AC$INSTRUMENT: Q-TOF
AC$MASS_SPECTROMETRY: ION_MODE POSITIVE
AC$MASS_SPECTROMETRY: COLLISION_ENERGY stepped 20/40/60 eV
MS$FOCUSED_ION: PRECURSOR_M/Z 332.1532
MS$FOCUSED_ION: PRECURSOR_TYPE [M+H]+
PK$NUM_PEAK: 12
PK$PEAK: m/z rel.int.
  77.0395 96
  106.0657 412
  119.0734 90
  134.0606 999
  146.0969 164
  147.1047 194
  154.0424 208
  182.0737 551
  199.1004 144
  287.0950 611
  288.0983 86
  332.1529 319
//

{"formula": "C18H22ClN3O", "smiles": "Cc1ccc(CC(=O)NC(CN(C)C)c2ccc(Cl)cc2)cn1", "name": "N-[1-(4-chlorophenyl)-2-(dimethylamino)ethyl]-2-(6-methylpyridin-3-yl)acetamide"}
